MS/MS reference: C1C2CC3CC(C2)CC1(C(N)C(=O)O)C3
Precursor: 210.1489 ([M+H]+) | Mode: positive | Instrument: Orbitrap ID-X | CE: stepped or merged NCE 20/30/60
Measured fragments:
M/Z & height [%] & Annotation \\
67.0539 & 2 &  \\
79.0539 & 3 & C6H7+ \\
91.0540 & 7 &  \\
93.0696 & 3 & C7H9+ \\
105.0697 & 9 &  \\
119.0854 & 6 & C9H11+ \\
147.1169 & 3 & C11H15+ \\
164.1434 & 100 & C11H18N+ \\
193.1224 & 3 & C12H17O2+ \\
210.1489 & 57 & C12H20NO2+ \\
